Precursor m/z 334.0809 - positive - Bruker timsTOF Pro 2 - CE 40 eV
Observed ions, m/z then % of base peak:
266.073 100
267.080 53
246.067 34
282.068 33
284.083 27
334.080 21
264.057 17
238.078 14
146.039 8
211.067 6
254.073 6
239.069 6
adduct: [M+H]+
formula: C16H10F3N3O2
smiles: O=c1[nH]c(C=Cc2ccc(OC(F)F)c(F)c2)nc2cnccc12
